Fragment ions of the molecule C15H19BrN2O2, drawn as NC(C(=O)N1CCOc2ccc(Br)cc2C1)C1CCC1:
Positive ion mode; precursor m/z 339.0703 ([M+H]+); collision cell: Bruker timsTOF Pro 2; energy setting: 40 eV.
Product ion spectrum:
67.0546	222
84.0811	999
132.0581	44
133.0643	50
149.0845	63
186.9599	30
228.0017	111
Collision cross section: 171.9
